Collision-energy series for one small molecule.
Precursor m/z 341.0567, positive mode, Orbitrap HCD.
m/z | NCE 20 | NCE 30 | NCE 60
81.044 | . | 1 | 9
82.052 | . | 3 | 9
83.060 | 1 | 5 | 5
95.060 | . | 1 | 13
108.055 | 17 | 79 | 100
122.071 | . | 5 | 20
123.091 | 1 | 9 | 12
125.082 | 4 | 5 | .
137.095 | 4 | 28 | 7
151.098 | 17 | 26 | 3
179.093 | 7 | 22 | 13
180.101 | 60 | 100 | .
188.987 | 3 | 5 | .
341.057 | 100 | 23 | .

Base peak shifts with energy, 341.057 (C14H15Cl2N4O2+) first, then 108.055 (C5H6N3+) at the top of the ramp.
1. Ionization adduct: [M+H]+
2. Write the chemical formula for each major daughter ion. 180.101 C8H12N4O+; 179.093 C8H11N4O+; 151.098 C7H11N4+; 108.055 C5H6N3+
3. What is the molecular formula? C14H14Cl2N4O2
4. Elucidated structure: CC(Oc1cc(Cl)ccc1Cl)C(=O)NN=Cc1ccnn1C
